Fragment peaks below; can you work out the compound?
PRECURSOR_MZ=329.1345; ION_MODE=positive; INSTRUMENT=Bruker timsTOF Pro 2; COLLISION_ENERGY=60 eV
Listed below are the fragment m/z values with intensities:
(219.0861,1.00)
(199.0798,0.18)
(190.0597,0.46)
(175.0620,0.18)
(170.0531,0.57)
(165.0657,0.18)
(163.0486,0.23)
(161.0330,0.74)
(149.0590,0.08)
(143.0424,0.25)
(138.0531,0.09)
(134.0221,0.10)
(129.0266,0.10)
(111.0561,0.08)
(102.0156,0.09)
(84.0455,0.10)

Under [M+H]+, neutral M equals 329.1345 - 1.0073 = 328.1272 Da.
For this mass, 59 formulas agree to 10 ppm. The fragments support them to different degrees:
C10H17ClN10O -0.9 ppm, 98%
C15H16N6O3 -3.6 ppm, 96%
C13H15F3N6O +3.9 ppm, 100%
Highest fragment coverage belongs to C13H15F3N6O, which deviates by +3.9 ppm and has RDBE 8.
Candidate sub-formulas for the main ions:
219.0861 C8H10F3N4+, loss of C5H6N2O
190.0597 C7H7F3N3+, loss of C6H9N3O
161.0330 C6H4F3N2+, loss of C7H12N4O
111.0561 C5H7N2O+, loss of C8H9F3N4
Structural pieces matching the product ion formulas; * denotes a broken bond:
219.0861 *CNc1nc(N(C)C)cc(C(F)(F)F)n1
190.0597 *c1nc(N(C)C)cc(C(F)(F)F)n1
111.0561 *c1nc(C)cc(=O)[nH]1
ID: Cc1cc(=O)[nH]c(CNc2nc(N(C)C)cc(C(F)(F)F)n2)n1  FORMULA: C13H15F3N6O
